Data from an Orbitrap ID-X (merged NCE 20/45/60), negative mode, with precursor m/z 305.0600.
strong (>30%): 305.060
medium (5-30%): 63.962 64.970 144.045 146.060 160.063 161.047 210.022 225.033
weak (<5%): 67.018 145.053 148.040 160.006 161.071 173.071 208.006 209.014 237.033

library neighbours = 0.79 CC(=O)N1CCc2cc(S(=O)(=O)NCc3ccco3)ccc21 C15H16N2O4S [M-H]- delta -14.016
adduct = [M-H]-
formula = C14H14N2O4S
fragments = 225.033 C9H9N2O3S-; 210.022 C9H8NO3S-; 146.060 C9H8NO-; 145.053 C9H7NO-; 144.045 C9H6NO-; 67.018 C4H3O-; 64.970 HO2S-; 63.962 O2S-
rdbe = 9
smiles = O=C1CCc2cc(S(=O)(=O)NCc3ccco3)ccc2N1
